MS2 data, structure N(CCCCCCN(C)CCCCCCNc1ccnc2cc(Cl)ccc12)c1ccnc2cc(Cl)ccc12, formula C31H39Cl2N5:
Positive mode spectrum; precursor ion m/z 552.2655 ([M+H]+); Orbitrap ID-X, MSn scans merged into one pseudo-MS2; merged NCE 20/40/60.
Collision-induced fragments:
55.0543 11
129.0573 10
144.0683 21
156.0682 16
164.0263 15
178.0294 11
178.0420 14
179.0372 91
191.0372 47
205.0529 33
261.1154 100
552.2659 10
